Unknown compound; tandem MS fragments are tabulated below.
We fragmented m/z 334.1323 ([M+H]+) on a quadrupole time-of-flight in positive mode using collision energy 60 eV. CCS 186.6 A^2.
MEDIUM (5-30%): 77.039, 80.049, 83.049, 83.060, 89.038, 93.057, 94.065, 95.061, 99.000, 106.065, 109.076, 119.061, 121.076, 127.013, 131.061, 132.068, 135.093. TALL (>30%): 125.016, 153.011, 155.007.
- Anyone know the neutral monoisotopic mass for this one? 333.1244
- What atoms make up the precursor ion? C17H21ClN3O2+
- Give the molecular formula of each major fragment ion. 153.011 C8H6ClO+; 125.016 C7H6Cl+; 121.076 C7H9N2+; 109.076 C6H9N2+; 95.061 C5H7N2+; 89.038 C7H5+; 83.060 C4H7N2+; 83.049 C5H7O+
- Give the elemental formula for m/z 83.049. C5H7O+
- Identify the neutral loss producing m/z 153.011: C9H15N3O
- Key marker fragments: 125.016 = chlorobenzyl
- What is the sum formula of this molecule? C17H20ClN3O2
- rdbe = 9
- Structural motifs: amide; benzene ring; pyrazole; aryl chloride
- Resolved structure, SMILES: Cc1ccc(C(=O)NC2CCOC(c3ccnn3C)C2)c(Cl)c1
